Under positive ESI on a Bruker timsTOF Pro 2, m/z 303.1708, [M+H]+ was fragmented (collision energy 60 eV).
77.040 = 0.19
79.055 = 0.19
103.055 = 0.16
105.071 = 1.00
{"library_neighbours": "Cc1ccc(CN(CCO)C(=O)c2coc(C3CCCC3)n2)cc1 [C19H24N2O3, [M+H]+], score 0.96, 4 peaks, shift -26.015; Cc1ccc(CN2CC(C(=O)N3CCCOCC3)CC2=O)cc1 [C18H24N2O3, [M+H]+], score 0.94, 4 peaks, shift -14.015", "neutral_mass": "302.1630", "formula": "C17H22N2O3", "smiles": "C(=O)(NC1CCN(Cc2ccc(C)cc2)C1=O)C1CCOC1"}
